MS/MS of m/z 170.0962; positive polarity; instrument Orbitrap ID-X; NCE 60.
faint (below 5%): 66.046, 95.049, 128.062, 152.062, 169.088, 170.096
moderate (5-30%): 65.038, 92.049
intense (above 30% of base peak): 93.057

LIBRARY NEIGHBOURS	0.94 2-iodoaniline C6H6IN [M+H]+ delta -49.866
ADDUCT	[M+H]+
CANDIDATE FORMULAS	C12H11N (-1.3 ppm)
FORMULA	C12H11N
PRECURSOR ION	C12H12N+
FRAGMENTS	152.062 C12H8+, 93.057 C6H7N+, 92.049 C6H6N+
SMILES	c1ccc(Nc2ccccc2)cc1
NAME	Diphenylamine
